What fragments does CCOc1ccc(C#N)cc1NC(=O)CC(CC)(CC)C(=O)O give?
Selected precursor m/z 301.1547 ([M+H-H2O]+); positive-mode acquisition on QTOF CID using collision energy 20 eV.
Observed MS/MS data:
83.086:824[C6H11+] 111.081:643[C7H11O+] 161.035:363[C8H5N2O2+] 163.087:999[C9H11N2O+] 231.150:119[C14H19N2O+] 273.124:170[C15H17N2O3+] 273.160:985[C16H21N2O2+] 301.155:479[C17H21N2O3+]
Ion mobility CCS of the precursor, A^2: 178.5
